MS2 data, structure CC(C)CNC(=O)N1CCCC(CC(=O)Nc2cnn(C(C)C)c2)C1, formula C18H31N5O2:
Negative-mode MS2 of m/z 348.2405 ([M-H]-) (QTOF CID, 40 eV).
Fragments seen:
```text
#1 (249.172, 100) "C13H21N4O-"
#2 (207.126, 5) "C10H15N4O-"
#3 (206.117, 19) "C12H16NO2-"
#4 (124.076, 6) "C7H10NO-"
#5 (108.020, 13) "C4H2N3O-"
#6 (81.033, 3) "C5H5O-"
```
Ion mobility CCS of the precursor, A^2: 192.8
